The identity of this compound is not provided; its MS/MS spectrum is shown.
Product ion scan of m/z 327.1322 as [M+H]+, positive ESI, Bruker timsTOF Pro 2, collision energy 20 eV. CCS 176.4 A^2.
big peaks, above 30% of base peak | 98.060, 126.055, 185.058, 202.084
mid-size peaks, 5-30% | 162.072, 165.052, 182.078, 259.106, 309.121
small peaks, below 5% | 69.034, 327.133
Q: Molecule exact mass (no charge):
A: 326.1242
Q: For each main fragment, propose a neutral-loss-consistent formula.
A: 309.121 C16H16F3N2O+, 259.106 C12H14F3N2O+, 202.084 C10H11F3N+, 185.058 C10H8F3+, 126.055 C6H8NO2+, 98.060 C5H8NO+, 69.034 C4H5O+
Q: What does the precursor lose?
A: H2O (water) to 309.121
Q: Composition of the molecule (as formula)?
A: C16H17F3N2O2
Q: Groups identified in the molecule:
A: amide, benzene ring, trifluoromethyl
Q: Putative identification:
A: 2-(cyclopropylformamido)-N-{2-[2-(trifluoromethyl)phenyl]cyclopropyl}acetamide
Q: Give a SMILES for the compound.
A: O=C(CNC(=O)C1CC1)NC1CC1c1ccccc1C(F)(F)F
